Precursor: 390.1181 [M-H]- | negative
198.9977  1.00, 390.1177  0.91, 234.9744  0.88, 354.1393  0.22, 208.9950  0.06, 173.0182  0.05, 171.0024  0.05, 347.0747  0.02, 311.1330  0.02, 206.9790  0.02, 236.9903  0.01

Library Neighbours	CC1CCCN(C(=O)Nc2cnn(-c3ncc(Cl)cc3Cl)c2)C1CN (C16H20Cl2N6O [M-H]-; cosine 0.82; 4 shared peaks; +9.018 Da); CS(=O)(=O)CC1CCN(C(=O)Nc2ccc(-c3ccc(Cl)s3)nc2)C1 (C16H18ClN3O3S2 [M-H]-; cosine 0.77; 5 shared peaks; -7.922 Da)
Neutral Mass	391.1234
Formula	C18H22ClN5OS
Precursor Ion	C18H21ClN5OS-
Neutral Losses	ClH (hydrogen chloride) to 354.1393
Name	N-[6-(5-chlorothiophen-2-yl)pyridin-3-yl]-4-(pyrrolidin-3-yl)piperazine-1-carboxamide
Smiles	O=C(Nc1ccc(-c2ccc(Cl)s2)nc1)N1CCN(C2CCNC2)CC1
Instrument	Bruker timsTOF Pro 2
Collision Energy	40 eV
Ccs	204.1
